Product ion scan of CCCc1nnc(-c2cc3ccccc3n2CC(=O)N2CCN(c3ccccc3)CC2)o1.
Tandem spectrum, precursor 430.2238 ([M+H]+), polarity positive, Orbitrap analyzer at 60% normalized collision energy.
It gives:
70.0650	0.04 <C4H8N+>
97.0759	0.10 <C5H9N2+>
116.0494	0.06 <C8H6N+>
144.0442	0.90 <C9H6NO+>
161.0470	0.02
171.0553	0.34 <C10H7N2O+>
172.0631	0.13 <C10H8N2O+>
240.1130	1.00 <C14H14N3O+>
